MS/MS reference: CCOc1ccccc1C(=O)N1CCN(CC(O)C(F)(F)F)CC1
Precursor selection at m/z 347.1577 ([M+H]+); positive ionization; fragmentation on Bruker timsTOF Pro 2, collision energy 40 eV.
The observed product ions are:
m/z 91.055  6 <C7H7+>, 93.034  7 <C6H5O+>, 93.070  9 <C7H9+>, 103.055  12, 121.029  82 <C7H5O2+>, 121.065  100, 131.050  24, 149.060  47.
